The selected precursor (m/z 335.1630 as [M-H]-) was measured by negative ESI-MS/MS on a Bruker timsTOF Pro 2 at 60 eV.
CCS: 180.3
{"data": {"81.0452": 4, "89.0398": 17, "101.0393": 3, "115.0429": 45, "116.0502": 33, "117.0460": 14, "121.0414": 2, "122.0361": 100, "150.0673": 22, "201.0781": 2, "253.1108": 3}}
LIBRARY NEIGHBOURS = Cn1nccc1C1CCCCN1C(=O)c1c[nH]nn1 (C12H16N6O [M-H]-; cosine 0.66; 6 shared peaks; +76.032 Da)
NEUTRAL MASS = 336.1699
CANDIDATE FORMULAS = C16H29ClO5 (-0.2 ppm), C18H20N6O (+1.2 ppm), C10H21F5N6O (+1.7 ppm); 41 CHNOPSFCl formulas within 10 ppm
FORMULA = C18H20N6O
SMILES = Cn1nccc1C1CCCCN1C(=O)c1nn[nH]c1-c1ccccc1
